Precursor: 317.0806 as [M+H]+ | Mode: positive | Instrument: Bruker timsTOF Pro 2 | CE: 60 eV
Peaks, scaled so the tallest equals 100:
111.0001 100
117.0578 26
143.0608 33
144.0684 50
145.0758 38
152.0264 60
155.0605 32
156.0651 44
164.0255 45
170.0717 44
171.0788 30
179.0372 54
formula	C15H13ClN4O2
smiles	n1(-c2cccc(Cl)c2)ncc(NC(=O)c2cc(C)on2)c1C
